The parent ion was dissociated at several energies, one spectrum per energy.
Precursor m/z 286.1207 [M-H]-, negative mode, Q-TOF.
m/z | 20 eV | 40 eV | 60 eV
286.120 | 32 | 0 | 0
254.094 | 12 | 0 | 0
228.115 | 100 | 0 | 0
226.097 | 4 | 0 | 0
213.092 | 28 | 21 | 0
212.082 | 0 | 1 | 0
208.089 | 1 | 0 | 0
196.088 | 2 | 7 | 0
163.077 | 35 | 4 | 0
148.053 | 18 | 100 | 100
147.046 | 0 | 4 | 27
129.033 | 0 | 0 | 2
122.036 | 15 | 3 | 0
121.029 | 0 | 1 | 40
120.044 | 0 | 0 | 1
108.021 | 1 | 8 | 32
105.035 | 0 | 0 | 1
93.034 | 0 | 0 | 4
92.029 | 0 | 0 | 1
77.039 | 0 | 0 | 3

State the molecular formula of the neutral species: C15H17N3O3. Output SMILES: C=CCc1ccc(OCC(=O)Nc2cc[nH]n2)c(OC)c1.
